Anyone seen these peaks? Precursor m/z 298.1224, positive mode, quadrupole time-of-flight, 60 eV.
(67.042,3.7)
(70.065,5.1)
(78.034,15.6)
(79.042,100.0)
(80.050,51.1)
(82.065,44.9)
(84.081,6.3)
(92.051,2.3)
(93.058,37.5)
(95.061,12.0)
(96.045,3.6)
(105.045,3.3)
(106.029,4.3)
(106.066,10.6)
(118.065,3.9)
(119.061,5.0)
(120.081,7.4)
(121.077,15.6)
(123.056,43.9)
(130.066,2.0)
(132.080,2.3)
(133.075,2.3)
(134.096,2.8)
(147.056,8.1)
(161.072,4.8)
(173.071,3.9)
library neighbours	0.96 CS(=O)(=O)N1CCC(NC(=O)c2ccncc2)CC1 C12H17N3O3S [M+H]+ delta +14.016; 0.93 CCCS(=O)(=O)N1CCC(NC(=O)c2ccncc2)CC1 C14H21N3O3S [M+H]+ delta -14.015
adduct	[M+H]+
formula	C13H19N3O3S
diagnostic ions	84.081 = tetrahydropyridinium (piperidine type)
smiles	CCS(=O)(=O)N1CCC(NC(=O)c2ccncc2)CC1
